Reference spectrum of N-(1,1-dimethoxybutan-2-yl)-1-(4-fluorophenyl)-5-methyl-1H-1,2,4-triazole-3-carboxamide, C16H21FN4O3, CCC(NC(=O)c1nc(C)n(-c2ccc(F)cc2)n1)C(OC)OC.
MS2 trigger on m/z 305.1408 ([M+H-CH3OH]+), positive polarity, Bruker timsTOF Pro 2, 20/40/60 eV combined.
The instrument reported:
(204.057,100), (273.116,57), (135.036,50), (305.142,26), (83.029,26), (95.030,16), (221.084,16), (136.043,7), (287.131,4), (222.078,4), (123.036,3), (108.025,3), (203.073,3)
